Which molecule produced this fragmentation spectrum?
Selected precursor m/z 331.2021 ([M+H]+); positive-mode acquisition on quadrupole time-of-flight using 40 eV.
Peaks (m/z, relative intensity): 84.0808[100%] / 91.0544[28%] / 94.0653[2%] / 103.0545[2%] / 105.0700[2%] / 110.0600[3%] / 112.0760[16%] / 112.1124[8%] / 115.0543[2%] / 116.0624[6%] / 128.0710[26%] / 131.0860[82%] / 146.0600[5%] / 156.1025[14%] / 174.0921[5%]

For [M+H]+ the neutral molecule weighs 331.2021 - 1.0073 = 330.1948.
Considering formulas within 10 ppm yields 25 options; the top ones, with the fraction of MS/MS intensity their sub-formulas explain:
C19H26N2O3 +1.5 ppm, 100%
C13H27N6O2P +4.6 ppm, 98%
C12H23FN8O2 +6.1 ppm, 96%
C15H22N8O +9.6 ppm, 87%
Equal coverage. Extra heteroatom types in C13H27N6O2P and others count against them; C19H26N2O3 stands (+1.5 ppm, RDBE 8).
Which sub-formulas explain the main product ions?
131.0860 C10H11+, loss of C9H16N2O3
128.0710 C6H10NO2+, loss of C13H17NO
112.0760 C6H10NO+, loss of C13H17NO2
91.0544 C7H7+, loss of C12H20N2O3; benzyl/tropylium
84.0808 C5H10N+, loss of C14H17NO3; tetrahydropyridinium (piperidine type)
So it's CCOC(=O)N1CCCC(C(=O)NC2CCC2c2ccccc2)C1, which fits C19H26N2O3.
A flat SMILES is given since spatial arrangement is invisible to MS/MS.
